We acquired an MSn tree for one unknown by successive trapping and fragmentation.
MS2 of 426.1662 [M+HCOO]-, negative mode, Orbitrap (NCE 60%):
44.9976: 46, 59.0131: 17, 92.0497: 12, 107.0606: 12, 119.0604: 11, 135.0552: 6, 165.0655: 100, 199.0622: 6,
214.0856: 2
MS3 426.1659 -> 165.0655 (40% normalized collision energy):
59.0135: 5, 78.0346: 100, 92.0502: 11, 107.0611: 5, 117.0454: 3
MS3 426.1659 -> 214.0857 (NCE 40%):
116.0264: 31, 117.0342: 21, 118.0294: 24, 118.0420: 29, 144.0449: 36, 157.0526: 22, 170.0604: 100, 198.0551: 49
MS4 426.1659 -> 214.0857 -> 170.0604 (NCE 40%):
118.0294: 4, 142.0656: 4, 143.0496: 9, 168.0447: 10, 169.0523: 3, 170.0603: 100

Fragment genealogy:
C22H24N3O6- -(C9H12N2O4)-> C13H12NO2- -(C2H4O)-> C11H8NO-
Neutral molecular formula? C21H23N3O4
Write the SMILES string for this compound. COc1ccc(C2C(C(=O)NCc3ccncc3)OCC(=O)N2C2CC2)cc1
